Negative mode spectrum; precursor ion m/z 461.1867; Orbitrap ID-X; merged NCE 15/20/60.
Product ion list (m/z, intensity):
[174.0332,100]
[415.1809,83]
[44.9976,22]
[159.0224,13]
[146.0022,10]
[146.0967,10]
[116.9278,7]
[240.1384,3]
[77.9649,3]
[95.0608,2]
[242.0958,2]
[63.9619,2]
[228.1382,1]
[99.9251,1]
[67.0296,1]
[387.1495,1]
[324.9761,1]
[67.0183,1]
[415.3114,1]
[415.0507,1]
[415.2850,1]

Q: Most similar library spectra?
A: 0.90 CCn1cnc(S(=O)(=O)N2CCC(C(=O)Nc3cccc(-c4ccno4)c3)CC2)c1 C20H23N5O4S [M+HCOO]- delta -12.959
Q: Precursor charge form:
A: [M+HCOO]-
Q: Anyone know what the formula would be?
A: C21H28N4O3S
Q: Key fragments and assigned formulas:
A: 415.1809 C21H27N4O3S-, 77.9649 NO2S-
Q: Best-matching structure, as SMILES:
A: CCn1cnc(S(=O)(=O)N2CCC(C(=O)Nc3cccc4c3CCCC4)CC2)c1
Q: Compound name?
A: 1-[(1-ethyl-1H-imidazol-4-yl)sulfonyl]-N-(5,6,7,8-tetrahydronaphthalen-1-yl)piperidine-4-carboxamide
